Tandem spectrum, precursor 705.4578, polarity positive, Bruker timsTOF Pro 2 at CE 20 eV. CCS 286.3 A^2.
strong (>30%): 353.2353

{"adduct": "[2M+H]+", "formula": "C21H28N4O"}
